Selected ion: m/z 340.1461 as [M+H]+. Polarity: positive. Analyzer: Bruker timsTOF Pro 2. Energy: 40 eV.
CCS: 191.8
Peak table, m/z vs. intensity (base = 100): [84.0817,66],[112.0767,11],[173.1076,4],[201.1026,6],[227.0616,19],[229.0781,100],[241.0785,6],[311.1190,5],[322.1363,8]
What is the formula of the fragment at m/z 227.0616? C13H8FN2O+
Determine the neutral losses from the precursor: H2O (water) to 322.1363
Telltale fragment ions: 84.0817 = tetrahydropyridinium (piperidine type)
Molecular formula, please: C19H18FN3O2
Total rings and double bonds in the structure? 12
Compound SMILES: O=C(Nc1ccc2nc(-c3ccc(F)cc3)oc2c1)C1CCCNC1
